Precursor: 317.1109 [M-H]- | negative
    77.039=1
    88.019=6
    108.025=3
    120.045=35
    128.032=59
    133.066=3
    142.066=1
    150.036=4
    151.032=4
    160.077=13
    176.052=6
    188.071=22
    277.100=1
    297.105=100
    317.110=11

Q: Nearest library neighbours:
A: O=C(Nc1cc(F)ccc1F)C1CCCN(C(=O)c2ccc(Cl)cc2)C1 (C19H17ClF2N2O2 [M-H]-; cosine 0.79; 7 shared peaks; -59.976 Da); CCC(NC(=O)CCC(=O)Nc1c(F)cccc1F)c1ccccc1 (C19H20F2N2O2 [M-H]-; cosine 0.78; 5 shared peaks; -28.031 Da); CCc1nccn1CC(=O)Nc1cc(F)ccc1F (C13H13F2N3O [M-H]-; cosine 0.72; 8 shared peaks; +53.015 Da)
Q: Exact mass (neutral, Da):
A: 318.1180
Q: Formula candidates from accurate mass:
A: C17H16F2N2O2 (+0.6 ppm), C9H15FN8O4 (-5.8 ppm), C11H18F4N2O4 (-6.6 ppm); 58 CHNOPSFCl formulas within 10 ppm
Q: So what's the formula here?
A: C17H16F2N2O2
Q: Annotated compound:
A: N-(2,6-difluorophenyl)-4-(phenylformamido)butanamide
Q: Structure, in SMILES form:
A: O=C(CCCNC(=O)c1ccccc1)Nc1c(F)cccc1F
Q: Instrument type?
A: Bruker timsTOF Pro 2
Q: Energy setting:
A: stepped 20/40/60 eV
Q: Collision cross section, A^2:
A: 195.6
